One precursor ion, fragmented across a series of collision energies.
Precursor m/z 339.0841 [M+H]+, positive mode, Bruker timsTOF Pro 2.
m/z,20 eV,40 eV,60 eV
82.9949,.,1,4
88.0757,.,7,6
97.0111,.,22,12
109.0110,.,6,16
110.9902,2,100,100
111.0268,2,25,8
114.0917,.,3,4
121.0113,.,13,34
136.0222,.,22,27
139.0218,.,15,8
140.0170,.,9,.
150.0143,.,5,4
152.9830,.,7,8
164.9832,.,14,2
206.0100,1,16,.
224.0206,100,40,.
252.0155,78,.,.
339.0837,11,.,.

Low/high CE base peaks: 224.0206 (C10H10NOS2+) / 110.9902 (C5H3OS+).
Fragments	252.0155 C11H10NO2S2+, 224.0206 C10H10NOS2+, 206.0100 C10H8NS2+, 139.0218 C7H7OS+, 136.0222 C7H6NS+, 110.9902 C5H3OS+
Formula	C15H18N2O3S2
Smiles	CC(SCc1cc(-c2cccs2)on1)C(=O)N1CCOCC1
Name	1-(morpholin-4-yl)-2-({[5-(thiophen-2-yl)-1,2-oxazol-3-yl]methyl}sulfanyl)propan-1-one
